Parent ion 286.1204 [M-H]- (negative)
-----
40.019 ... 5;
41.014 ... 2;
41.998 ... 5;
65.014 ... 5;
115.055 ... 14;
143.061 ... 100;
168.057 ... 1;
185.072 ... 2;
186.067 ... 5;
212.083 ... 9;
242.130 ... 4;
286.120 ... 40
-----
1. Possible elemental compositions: C10H20F3N3OS (-0.8 ppm), C15H17N3O3 (+2.4 ppm), C13H19F2N3S (+3.1 ppm); 12 CHNOPSFCl formulas within 5 ppm
2. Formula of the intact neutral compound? C15H17N3O3
3. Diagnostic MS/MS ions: 41.998 = cyanate
4. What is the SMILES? c1(C(=O)NCCCCC(=O)O)ccc(-c2ccn[nH]2)cc1
5. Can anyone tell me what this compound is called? 5-(4-(1h-pyrazol-5-yl)benzamido)pentanoic acid
6. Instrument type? Orbitrap ID-X, MSn scans merged into one pseudo-MS2
7. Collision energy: stepped or merged NCE 20/40/45/60
